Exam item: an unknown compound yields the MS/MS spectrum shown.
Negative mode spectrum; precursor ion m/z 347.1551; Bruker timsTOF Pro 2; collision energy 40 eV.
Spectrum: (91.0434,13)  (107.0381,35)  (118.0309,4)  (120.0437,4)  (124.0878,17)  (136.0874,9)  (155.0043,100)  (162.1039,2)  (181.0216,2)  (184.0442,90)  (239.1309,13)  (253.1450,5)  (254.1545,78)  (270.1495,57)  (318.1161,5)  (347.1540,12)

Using [M-H]-, the arithmetic 347.1551 + 1.0073 gives 348.1624 Da for M.
Formula: C17H24N4O2S, +1.1 ppm, RDBE 8 (one of 57 candidates at 10 ppm).
Fragment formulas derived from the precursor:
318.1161 C15H18N4O2S-, loss of C2H5
253.1450 C15H17N4-, loss of C2H6O2S
239.1309 C14H15N4-, loss of C3H8O2S
184.0442 C8H10NO2S-, loss of C9H13N3
136.0874 C7H10N3-, loss of C10H13NO2S
124.0878 C6H10N3-, loss of C11H13NO2S
91.0434 C6H5N-, loss of C11H18N3O2S
Assign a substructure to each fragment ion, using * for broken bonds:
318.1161 *S(=O)(=O)c1ccc(NC2CCc3nc(C(C)C)nn3C2)cc1
253.1450 *c1ccc(NC2CCc3nc(C(C)C)nn3C2)cc1
184.0442 *Nc1ccc(S(=O)(=O)CC)cc1
91.0434 *Nc1ccc(*)cc1
Identified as CCS(=O)(=O)c1ccc(NC2CCc3nc(C(C)C)nn3C2)cc1 (molecular formula C17H24N4O2S).
